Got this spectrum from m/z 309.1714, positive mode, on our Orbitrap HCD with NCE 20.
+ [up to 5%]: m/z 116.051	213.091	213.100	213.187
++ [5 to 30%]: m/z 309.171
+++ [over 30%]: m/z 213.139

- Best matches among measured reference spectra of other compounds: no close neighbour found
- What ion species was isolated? [M+H]+
- State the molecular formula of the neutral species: C18H20N4O
- Assign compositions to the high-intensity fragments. 213.139 C14H17N2+
- Propose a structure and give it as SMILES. N#Cc1cccc(CN2CCC(COc3ncccn3)CC2)c1
